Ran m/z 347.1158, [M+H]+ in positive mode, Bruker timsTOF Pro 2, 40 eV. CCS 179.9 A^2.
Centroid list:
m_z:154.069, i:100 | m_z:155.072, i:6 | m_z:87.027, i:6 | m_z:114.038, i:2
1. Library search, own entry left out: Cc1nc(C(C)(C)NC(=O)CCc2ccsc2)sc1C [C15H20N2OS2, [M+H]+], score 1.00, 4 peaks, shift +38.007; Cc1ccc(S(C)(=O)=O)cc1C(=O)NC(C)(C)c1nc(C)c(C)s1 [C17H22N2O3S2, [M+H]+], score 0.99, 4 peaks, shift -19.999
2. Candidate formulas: C12H22F3N2O2PS (-1.9 ppm), C11H25Cl2N4O2P (-2.0 ppm), C15H23Cl2F3O (+2.1 ppm), C14H17F3N4OS (+2.9 ppm), C13H28Cl2N2S2 (+4.1 ppm); 87 CHNOPSFCl formulas within 10 ppm
3. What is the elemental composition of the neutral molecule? C14H17F3N4OS
4. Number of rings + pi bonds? 7
5. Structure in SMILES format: Cc1nc(C(C)(C)NC(=O)c2cc(C(F)(F)F)n(C)n2)sc1C
